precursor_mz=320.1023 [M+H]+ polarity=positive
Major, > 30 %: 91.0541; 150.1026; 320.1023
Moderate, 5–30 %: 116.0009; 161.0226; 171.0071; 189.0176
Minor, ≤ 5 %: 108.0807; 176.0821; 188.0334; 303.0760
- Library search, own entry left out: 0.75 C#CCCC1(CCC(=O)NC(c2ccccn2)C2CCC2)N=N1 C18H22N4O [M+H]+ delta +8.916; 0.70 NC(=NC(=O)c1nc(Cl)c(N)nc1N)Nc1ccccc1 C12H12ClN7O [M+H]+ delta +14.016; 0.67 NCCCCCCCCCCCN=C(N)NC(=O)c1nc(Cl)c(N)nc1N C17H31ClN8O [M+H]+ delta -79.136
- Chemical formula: C13H14ClN7O
- Give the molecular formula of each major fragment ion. 171.0071 C5H4ClN4O+, 150.1026 C8H12N3+, 91.0541 C7H7+
- SMILES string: C(=O)(NC(N)=NCc1ccccc1)c1nc(Cl)c(N)nc1N
- Proposed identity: Benzamil
- MS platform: Orbitrap ID-X
- Energy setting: merged NCE 20/30/60
